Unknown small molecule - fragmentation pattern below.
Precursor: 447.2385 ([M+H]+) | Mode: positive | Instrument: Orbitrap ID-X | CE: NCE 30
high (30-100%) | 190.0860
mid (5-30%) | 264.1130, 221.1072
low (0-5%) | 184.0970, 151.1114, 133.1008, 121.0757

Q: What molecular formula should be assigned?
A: C26H30N4O3
Q: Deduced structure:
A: Cc1nc2ccccc2c(=O)n1CC1CCN(C(=O)c2ccc(N3CCOCC3)cc2)CC1
